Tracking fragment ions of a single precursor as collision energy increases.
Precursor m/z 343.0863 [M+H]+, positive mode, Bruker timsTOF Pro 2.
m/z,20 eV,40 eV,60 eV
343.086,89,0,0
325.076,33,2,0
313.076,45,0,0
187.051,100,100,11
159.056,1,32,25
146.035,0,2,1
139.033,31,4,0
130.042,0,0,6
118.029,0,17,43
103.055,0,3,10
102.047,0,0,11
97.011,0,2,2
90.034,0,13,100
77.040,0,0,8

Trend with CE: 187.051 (C10H7N2O2+) dominant early, 90.034 (C6H4N+) dominant late.
formula: C16H14N4O3S
smiles: Cc1nnc(-c2cccc(C(=O)Nc3nc4c(s3)COCC4)c2)o1
